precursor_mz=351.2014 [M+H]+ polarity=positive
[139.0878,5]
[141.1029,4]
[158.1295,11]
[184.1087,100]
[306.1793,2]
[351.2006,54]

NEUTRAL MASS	350.1930
FORMULA	C15H25F3N4O2
GROUPS	amide, tertiary amine, urea, piperidine, trifluoromethyl
SMILES	NC(=O)CN1CCC(NC(=O)NC2CCCC(C(F)(F)F)C2)CC1
INSTRUMENT	Bruker timsTOF Pro 2
COLLISION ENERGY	20 eV
